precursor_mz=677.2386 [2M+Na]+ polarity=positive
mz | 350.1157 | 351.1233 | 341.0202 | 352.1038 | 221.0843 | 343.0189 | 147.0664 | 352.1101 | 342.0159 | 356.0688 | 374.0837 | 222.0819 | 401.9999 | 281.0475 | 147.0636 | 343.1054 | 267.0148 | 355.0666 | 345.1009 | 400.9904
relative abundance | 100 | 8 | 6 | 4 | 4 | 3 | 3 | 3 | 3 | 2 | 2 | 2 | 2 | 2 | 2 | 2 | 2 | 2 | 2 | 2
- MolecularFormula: C14H21N3O4S
- Write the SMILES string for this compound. CCC1C(=O)NCCN1S(=O)(=O)N1CCCC1c1ccco1
- Known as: 3-ethyl-4-{[2-(furan-2-yl)pyrrolidin-1-yl]sulfonyl}piperazin-2-one
- Which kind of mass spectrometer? Bruker timsTOF Pro 2
- Which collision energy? 40 eV
- Collision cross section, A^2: 241.2
